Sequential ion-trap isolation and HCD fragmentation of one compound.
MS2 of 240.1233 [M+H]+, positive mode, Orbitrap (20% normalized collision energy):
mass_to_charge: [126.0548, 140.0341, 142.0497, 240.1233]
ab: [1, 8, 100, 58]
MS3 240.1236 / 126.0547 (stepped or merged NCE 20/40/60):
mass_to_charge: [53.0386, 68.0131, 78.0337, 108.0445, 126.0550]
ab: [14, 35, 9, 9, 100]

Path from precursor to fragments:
C12H18NO4+, minus C6H10O2 gives C6H8NO2+
formula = C12H17NO4
class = Hydropyridines
smiles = Cc1cc2c(c(=O)[nH]1)OC(C(O)CC(C)C)O2
name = Dihydroisoflavipucine
reported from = Aspergillus terreus
